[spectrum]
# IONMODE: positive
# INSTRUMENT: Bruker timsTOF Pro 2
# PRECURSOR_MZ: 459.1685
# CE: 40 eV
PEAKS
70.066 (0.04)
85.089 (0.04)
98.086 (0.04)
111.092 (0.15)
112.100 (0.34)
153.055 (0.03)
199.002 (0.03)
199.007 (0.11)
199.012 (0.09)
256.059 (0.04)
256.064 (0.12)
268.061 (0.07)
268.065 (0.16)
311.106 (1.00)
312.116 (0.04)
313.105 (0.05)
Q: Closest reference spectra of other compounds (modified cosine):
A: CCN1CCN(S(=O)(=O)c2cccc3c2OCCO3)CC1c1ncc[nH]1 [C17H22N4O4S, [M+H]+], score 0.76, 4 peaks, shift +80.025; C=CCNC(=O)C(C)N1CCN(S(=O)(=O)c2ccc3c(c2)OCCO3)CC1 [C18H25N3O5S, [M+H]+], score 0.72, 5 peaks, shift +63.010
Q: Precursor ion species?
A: [M+Na]+
Q: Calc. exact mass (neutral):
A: 436.1780
Q: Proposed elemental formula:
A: C20H28N4O5S
Q: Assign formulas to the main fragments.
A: 311.106 C14H19N2O4S+, 268.065 C12H14NO4S+, 256.064 C11H14NO4S+, 112.100 C6H12N2+, 111.092 C6H11N2+, 98.086 C5H10N2+, 85.089 C5H11N+, 70.066 C4H8N+
Q: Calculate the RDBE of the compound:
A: 9
Q: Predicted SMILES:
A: CC(C)(C)c1nc(CN2CCCN(S(=O)(=O)c3ccc4c(c3)OCCO4)CC2)no1
